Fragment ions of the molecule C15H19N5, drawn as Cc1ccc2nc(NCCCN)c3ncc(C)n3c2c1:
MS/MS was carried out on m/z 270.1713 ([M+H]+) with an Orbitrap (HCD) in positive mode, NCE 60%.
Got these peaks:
58.065 (8), 143.060 (2), 145.076 (2), 169.076 (3), 171.091 (14), 183.079 (3), 186.102 (4), 197.082 (3), 198.102 (100), 211.098 (4), 212.106 (13), 213.113 (13), 225.113 (61), 253.145 (2)
